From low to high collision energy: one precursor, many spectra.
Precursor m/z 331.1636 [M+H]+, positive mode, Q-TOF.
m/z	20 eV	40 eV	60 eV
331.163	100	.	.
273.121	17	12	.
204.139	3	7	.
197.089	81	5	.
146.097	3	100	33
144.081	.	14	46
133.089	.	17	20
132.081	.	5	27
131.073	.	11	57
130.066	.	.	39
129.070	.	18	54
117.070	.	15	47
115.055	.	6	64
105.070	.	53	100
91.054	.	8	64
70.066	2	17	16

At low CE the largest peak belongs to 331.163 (C16H22F3N2O2+); by high CE, 105.070 (C8H9+) is largest.
Q: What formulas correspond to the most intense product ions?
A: 273.121 C13H16F3N2O+, 197.089 C7H12F3N2O+, 146.097 C10H12N+, 144.081 C10H10N+, 133.089 C9H11N+, 132.081 C9H10N+, 131.073 C9H9N+, 129.070 C10H9+
Q: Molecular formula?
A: C16H21F3N2O2
Q: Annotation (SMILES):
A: CC1COC(c2ccccc2)C(C)N1CC(=O)NCC(F)(F)F
